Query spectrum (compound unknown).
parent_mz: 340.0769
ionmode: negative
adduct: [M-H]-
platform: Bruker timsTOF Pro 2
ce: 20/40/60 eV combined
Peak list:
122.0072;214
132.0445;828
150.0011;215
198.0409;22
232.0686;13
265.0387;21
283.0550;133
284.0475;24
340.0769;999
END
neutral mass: 341.0834
formula: C17H15N3O3S
groups: amide, benzene ring, thiophene
smiles: CNC(=O)Cc1ccccc1NC(=O)c1ncoc1-c1cccs1
